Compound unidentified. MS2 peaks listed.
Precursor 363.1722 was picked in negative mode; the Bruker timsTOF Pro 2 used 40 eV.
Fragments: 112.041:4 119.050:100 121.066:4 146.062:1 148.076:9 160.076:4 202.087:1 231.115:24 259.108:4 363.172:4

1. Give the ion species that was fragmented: [M-H]-
2. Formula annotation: C22H24N2O3
3. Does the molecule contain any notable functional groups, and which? amide; lactam; phenol; benzene ring
4. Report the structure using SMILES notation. Cc1ccc(CN2C(=O)CCC2C(=O)N2CCc3cc(O)ccc3C2)cc1
5. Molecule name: 5-(6-hydroxy-1,2,3,4-tetrahydroisoquinoline-2-carbonyl)-1-[(4-methylphenyl)methyl]pyrrolidin-2-one
